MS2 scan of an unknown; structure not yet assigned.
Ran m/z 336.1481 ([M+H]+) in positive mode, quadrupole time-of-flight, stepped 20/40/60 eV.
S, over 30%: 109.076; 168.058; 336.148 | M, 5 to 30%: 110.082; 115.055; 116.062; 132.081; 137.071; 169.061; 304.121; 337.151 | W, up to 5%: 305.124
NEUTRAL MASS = 335.1401
PRECURSOR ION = C17H23ClN3O2+
FRAGMENTS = 304.121 C16H19ClN3O+, 168.058 C9H11ClN+, 109.076 C6H9N2+
NEUTRAL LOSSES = CH4O (methanol) to 304.121
FORMULA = C17H22ClN3O2
RDBE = 8
GROUPS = amide, methoxy, benzene ring, pyrazole, aryl chloride
SMILES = COC(c1ccccc1Cl)C(C)NC(=O)Cc1c(C)n[nH]c1C
